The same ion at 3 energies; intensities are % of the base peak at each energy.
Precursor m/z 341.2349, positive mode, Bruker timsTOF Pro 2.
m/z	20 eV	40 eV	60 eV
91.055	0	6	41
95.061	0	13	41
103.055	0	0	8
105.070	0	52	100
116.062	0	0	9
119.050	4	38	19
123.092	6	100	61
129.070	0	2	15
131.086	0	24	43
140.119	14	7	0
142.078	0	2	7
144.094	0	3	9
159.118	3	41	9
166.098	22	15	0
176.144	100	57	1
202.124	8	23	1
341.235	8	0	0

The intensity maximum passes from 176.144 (C12H18N+) at low energy to 105.070 (C8H9+) at high energy.
Q: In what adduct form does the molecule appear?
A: [M+H]+
Q: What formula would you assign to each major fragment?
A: 202.124 C13H16NO+; 176.144 C12H18N+; 166.098 C8H12N3O+; 159.118 C12H15+; 140.119 C7H14N3+; 131.086 C10H11+; 129.070 C10H9+; 123.092 C7H11N2+
Q: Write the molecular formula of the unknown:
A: C20H28N4O
Q: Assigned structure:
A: Cc1ccc(C2CCCCN2C(=O)NC(C)Cc2cc(C)[nH]n2)cc1
